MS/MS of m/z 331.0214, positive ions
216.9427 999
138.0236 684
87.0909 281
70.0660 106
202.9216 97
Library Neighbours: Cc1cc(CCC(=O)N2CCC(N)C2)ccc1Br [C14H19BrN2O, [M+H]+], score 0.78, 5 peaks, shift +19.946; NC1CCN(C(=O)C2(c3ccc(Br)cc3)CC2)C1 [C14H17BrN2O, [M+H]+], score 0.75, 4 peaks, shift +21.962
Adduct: [M+H]+
Neutral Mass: 330.0135
Formula: C13H16BrClN2O
Fragments: 216.9427 C8H7BrCl+; 138.0236 C8H7Cl+; 87.0909 C4H11N2+
Rdbe: 6
Smiles: NC1CCN(C(=O)CCc2cc(Cl)ccc2Br)C1
Instrument: Bruker timsTOF Pro 2
Collision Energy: 40 eV
Ccs: 160.5
